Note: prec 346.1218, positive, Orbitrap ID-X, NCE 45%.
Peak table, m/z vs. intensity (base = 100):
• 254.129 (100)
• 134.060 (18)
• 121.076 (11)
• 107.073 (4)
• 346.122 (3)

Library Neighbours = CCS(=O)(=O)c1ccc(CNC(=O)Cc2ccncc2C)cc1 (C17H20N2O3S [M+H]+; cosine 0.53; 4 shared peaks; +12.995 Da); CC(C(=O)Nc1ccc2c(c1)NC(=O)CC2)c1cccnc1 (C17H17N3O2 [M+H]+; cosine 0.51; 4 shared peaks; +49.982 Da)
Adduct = [M+H]+
Formula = C17H19N3O3S
Smiles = Cc1ccc(CC(=O)Nc2cccc(N3CCCS3(=O)=O)c2)cn1
